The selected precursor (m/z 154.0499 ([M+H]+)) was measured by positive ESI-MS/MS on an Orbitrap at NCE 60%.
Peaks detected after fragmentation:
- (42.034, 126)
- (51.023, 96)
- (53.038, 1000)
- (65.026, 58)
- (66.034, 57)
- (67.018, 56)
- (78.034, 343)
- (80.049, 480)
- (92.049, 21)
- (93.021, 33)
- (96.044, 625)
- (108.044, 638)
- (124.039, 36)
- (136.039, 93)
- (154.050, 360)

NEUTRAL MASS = 153.0426
NEUTRAL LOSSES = H2O (water) to 136.039; CH2O2 (formic acid (or H2O + CO)) to 108.044
FORMULA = C7H7NO3
GROUPS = carboxylic acid, pyridine
SMILES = Cn1cccc(C(=O)O)c1=O
